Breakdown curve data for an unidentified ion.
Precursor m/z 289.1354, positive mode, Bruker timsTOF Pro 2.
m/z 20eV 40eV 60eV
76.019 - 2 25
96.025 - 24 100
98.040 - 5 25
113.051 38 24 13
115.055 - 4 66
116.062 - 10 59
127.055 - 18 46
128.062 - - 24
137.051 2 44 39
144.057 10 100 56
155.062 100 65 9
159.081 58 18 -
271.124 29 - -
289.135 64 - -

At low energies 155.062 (C7H8FN2O+) dominates the spectrum; 96.025 (C5H3FN+) does so at high energies.
- Precursor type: [M+H]+
- What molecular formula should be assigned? C16H17FN2O2
- Annotated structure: COc1cccc(C2CC(O)CN2c2ncccc2F)c1
- Chemical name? 1-(3-fluoropyridin-2-yl)-5-(3-methoxyphenyl)pyrrolidin-3-ol
